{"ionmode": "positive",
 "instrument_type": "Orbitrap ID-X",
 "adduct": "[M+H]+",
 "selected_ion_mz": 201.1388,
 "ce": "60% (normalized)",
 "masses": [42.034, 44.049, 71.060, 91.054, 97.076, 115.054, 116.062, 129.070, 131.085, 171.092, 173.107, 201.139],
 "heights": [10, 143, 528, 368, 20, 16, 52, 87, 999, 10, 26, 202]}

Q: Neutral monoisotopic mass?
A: 200.1313
Q: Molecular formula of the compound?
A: C13H16N2
Q: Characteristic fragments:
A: 91.054 = benzyl/tropylium
Q: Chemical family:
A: Benzenoids / Tetralins
Q: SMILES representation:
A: c1ccc2c(c1)CCCC2C1=NCCN1
Q: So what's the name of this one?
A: Lopac-T-4264
